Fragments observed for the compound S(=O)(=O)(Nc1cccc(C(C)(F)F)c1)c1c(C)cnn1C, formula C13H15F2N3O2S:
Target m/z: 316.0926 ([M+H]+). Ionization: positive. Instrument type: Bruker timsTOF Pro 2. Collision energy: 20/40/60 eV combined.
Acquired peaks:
296.0868 | 999
137.0644 | 155
316.0928 | 67
276.0813 | 58
157.0706 | 41
142.0471 | 40
136.0565 | 38
109.0455 | 30
97.0766 | 25
95.0614 | 24
96.0687 | 23
116.0505 | 22
